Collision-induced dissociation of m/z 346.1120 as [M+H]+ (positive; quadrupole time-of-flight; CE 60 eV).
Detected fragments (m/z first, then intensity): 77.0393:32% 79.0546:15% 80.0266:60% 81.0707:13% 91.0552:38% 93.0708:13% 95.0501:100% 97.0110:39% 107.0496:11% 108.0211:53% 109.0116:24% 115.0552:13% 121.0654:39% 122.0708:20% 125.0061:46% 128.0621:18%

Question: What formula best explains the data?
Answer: C18H19NO4S
Question: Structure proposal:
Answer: c1(S(=O)(=O)Cc2ccc(C(=O)NC34CCCC3C4)o2)ccccc1
Question: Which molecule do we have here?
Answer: rac-5-[(benzenesulfonyl)methyl]-N-[(1R,5R)-bicyclo[3.1.0]hexan-1-yl]furan-2-carboxamide
